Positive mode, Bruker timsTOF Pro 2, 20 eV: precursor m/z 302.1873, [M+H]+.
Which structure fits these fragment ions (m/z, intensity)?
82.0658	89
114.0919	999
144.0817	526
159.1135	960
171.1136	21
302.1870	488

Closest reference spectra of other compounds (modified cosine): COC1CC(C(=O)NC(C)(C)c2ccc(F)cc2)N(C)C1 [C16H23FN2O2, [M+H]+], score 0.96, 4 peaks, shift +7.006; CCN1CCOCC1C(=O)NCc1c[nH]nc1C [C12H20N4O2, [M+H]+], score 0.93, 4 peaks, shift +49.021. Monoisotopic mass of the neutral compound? 301.1790. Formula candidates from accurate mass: C10H23N9S (+1.0 ppm), C17H23N3O2 (+3.3 ppm), C14H27ClF3N (+5.4 ppm); 16 CHNOPSFCl formulas within 10 ppm. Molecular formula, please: C17H23N3O2. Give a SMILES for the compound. COC1CC(C(=O)NCCc2cc3ccccc3[nH]2)N(C)C1.
